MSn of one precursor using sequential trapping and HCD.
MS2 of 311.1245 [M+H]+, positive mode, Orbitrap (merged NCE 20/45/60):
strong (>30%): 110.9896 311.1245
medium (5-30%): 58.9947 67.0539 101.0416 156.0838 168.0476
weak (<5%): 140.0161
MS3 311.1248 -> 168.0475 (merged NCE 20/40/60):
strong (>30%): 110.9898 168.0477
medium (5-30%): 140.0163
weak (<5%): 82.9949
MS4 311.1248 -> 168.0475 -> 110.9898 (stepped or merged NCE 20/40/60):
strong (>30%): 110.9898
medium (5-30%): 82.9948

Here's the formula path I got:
C15H23N2OS2+ -(C7H13NS)-> C8H10NOS+ -(C3H7N)-> C5H3OS+
{"formula": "C15H22N2OS2", "smiles": "N1(C(=O)c2cccs2)CCCN(C2CCSCC2)CC1"}
